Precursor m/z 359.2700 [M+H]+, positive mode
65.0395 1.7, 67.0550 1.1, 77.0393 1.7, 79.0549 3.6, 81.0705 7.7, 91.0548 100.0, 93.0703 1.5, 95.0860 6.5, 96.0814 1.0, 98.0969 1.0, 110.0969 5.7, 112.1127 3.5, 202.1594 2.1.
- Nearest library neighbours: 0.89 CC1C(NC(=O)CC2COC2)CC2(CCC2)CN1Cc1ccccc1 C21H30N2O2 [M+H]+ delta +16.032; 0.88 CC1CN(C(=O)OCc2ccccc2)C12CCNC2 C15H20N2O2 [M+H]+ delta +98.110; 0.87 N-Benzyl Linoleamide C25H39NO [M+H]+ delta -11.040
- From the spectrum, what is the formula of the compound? C22H34N2O2
- Which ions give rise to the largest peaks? 112.1127 C7H14N+, 110.0969 C7H12N+, 95.0860 C7H11+, 91.0548 C7H7+, 81.0705 C6H9+, 79.0549 C6H7+
- Anyone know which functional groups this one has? amide; alcohol; tertiary amine; benzene ring
- Structure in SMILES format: O=C(CC1CCCCC1O)NCC1CCCCN(Cc2ccccc2)C1
- Instrument: Bruker timsTOF Pro 2
- Collision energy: 60 eV
- CCS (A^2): 189.1
